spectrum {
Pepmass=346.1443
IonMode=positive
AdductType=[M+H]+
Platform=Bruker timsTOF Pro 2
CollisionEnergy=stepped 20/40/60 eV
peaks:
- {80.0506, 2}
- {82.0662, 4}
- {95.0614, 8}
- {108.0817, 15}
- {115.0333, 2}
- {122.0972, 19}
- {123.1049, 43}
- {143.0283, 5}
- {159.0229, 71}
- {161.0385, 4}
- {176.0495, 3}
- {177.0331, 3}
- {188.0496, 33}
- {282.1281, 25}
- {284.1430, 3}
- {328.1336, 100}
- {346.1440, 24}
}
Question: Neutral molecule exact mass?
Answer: 345.1358
Question: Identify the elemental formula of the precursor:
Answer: C14H24N3O5S+
Question: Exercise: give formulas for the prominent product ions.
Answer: 328.1336 C14H22N3O4S+, 284.1430 C13H22N3O2S+, 282.1281 C13H20N3O2S+, 143.0283 C5H7N2OS+, 123.1049 C8H13N+, 122.0972 C8H12N+, 95.0614 C5H7N2+, 82.0662 C5H8N+
Question: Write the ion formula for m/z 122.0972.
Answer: C8H12N+
Question: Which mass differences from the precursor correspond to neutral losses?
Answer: H2O (water) to 328.1336
Question: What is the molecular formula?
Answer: C14H23N3O5S
Question: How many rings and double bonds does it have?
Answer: 5
Question: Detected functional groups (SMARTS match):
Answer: carboxylic acid, alcohol, sulfonamide, piperidine, imidazole
Question: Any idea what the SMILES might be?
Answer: CCn1cnc(S(=O)(=O)N2CCC(O)(C(C)(C)C(=O)O)CC2)c1
